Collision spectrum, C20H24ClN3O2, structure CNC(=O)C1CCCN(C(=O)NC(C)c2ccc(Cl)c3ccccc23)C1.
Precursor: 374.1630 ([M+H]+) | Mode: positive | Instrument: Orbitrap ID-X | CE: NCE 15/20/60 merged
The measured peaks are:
Big peaks, > 30 %:
154.0774 [C12H10+] 169.0971 [C8H13N2O2+] 186.1235 [C8H16N3O2+] 189.0464 [C12H10Cl+]
Mid-size peaks, 5–30 %:
84.0806 [C5H10N+] 112.0755 [C6H10NO+] 141.1021 [C7H13N2O+] 153.0697 [C12H9+]
Small peaks, ≤ 5 %:
58.0286 [C2H4NO+] 110.0599 [C6H8NO+] 152.0617 [C12H8+] 185.0264 374.1630 [C20H25ClN3O2+]
